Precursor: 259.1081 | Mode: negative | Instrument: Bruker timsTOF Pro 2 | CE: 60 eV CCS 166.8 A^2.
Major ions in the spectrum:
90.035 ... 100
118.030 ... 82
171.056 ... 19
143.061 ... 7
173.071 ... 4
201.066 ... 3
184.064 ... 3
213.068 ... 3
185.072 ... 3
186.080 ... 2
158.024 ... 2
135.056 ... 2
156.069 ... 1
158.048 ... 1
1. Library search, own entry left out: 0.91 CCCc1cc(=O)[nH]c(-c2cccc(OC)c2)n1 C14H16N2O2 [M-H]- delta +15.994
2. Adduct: [M-H]-
3. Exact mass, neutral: 260.1161
4. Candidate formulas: C11H20ClF3O (-0.4 ppm), C8H17N6O2P (+1.2 ppm), C14H16N2O3 (-2.8 ppm); 18 CHNOPSFCl formulas within 10 ppm
5. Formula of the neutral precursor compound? C14H16N2O3
6. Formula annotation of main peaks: 201.066 C11H9N2O2-, 184.064 C11H8N2O-, 173.071 C10H9N2O-, 171.056 C10H7N2O-, 143.061 C9H7N2-
7. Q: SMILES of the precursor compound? c1(-c2cccc(OC)c2)nc(CCOC)cc(=O)[nH]1
